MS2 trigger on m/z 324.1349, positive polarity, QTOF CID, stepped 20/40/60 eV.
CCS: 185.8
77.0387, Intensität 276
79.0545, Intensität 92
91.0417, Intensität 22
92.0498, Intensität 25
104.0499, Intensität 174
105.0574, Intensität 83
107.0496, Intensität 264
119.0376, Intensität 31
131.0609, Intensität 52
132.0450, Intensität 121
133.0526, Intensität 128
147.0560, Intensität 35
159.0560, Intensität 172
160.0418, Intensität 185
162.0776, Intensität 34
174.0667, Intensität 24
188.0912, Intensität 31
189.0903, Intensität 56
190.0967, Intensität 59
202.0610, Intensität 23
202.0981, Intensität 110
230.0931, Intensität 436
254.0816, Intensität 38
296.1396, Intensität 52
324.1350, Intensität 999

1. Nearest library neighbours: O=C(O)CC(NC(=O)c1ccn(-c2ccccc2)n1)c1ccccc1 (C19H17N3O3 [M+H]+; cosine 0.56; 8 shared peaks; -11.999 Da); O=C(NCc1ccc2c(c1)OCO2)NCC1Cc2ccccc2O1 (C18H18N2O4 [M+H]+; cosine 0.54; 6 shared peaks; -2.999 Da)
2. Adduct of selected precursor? [M+H]+
3. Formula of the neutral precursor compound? C18H17N3O3
4. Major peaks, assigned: 230.0931 C12H12N3O2+; 107.0496 C7H7O+; 77.0387 C6H5+
5. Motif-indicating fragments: 77.0387 = phenyl
6. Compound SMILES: CCc1nnc(-c2cccc(NC(=O)COc3ccccc3)c2)o1
7. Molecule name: N-[3-(5-ethyl-1,3,4-oxadiazol-2-yl)phenyl]-2-phenoxyacetamide
